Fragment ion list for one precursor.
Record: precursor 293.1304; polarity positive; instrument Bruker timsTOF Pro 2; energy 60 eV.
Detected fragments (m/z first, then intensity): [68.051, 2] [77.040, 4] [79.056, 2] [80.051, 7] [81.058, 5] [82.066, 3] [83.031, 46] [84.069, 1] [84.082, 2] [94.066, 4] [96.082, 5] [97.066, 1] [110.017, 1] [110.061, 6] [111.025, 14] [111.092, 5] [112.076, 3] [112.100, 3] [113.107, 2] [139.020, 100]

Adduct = [M+H]+
Neutral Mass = 292.1223
Precursor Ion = C15H18FN2O3+
Fragments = 139.020 C7H4FO2+, 111.025 C6H4FO+, 83.031 C5H4F+
Formula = C15H17FN2O3
Rdbe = 8
Smiles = Cc1noc(C)c1CCCNC(=O)c1c(O)cccc1F
